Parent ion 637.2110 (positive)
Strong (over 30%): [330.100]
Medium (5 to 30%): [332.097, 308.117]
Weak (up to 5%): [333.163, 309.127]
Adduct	[2M+Na]+
Formula	C13H17N5O2S
Fragments	330.100 C13H17N5NaO2S+
Instrument	Bruker timsTOF Pro 2
Collision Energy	20 eV
Ccs	244.2
